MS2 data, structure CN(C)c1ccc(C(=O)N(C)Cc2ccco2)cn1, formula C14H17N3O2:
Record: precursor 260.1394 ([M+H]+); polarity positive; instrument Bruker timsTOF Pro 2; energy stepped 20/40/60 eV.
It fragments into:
strong (>30%): 260.1413
medium (5-30%): 121.0771 122.0848 135.0568 149.0719 151.0881 178.0985 180.1140
weak (<5%): 80.0507 81.0350 94.0664 107.0616
